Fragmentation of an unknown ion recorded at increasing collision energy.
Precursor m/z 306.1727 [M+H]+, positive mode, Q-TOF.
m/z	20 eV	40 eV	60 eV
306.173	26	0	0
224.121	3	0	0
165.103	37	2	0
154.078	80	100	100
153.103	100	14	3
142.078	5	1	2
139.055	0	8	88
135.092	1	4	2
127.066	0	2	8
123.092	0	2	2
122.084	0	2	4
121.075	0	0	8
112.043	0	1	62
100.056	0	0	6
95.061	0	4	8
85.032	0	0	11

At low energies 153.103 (C8H13N2O+) dominates the spectrum; 154.078 (C7H9FN3+) does so at high energies.
Assign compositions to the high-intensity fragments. 165.103 C9H13N2O+; 154.078 C7H9FN3+; 153.103 C8H13N2O+; 112.043 C5H5FN2+. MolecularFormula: C15H20FN5O. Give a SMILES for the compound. CCc1ncnc(NCC2CCOC2c2cnn(C)c2)c1F. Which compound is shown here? rac-6-ethyl-5-fluoro-N-{[(2R,3S)-2-(1-methyl-1H-pyrazol-4-yl)oxolan-3-yl]methyl}pyrimidin-4-amine.
